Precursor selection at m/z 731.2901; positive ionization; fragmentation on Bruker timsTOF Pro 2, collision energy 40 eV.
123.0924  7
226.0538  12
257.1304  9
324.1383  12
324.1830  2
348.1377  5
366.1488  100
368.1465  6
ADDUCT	[2M+H]+
NEUTRAL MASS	365.1409
FORMULA	C17H23N3O4S
SMILES	CCS(=O)(=O)NCc1ccc(C(=O)N2C3CCC2CC(=O)NC3)cc1
